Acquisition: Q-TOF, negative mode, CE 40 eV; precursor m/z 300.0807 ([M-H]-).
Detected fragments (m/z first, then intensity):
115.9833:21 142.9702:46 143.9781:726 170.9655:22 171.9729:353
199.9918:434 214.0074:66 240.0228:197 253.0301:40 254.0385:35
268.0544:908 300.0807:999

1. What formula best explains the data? C14H17ClFNO3
2. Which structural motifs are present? amide; phenol; methoxy; benzene ring; piperidine; aryl fluoride; aryl chloride
3. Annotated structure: COC1CN(C(=O)c2cc(F)c(O)c(Cl)c2)CCC1C
